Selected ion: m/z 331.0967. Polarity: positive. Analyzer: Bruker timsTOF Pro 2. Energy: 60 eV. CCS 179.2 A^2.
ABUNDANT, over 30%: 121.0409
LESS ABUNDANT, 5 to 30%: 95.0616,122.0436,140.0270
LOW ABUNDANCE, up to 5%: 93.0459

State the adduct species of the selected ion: [M+H]+. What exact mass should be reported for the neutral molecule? 330.0884. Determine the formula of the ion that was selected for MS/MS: C16H16ClN4O2+. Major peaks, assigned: 140.0270 C7H7ClN+; 95.0616 C5H7N2+. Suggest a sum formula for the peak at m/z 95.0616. C5H7N2+. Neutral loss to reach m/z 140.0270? C9H9N3O2. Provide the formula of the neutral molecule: C16H15ClN4O2. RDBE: 11. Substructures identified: lactam; urea; benzene ring; pyridine; aryl chloride. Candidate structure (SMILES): O=C(Nc1ccncc1)NC1CCN(c2ccccc2Cl)C1=O. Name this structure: 3-[1-(2-chlorophenyl)-2-oxopyrrolidin-3-yl]-1-(pyridin-4-yl)urea.
